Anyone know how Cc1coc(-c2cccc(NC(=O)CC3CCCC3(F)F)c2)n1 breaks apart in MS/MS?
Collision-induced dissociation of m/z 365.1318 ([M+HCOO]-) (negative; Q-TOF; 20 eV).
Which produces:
'125.0397' '7'; '279.1159' '15'; '281.0007' '2'; '299.1204' '100'; '319.1261' '63'
